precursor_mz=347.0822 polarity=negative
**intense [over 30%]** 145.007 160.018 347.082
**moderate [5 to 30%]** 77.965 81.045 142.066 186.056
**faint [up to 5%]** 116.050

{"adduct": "[M-H]-", "candidate_formulas": "C15H16N4O4S (+0.7 ppm), C7H16Cl2F2N10 (-2.8 ppm), C11H20F3N2O3PS (+3.0 ppm); 106 CHNOPSFCl formulas within 10 ppm", "formula": "C15H16N4O4S", "precursor_ion": "C15H15N4O4S-", "fragments": "160.018 C4H6N3O2S-; 145.007 C4H5N2O2S-; 81.045 C4H5N2-", "groups": "carboxylic acid; sulfonamide; benzene ring; indole; pyrazole", "smiles": "Cn1nccc1S(=O)(=O)NC(Cc1c[nH]c2ccccc12)C(=O)O", "instrument": "Bruker timsTOF Pro 2", "collision_energy": "stepped 20/40/60 eV", "ccs": "173.9"}
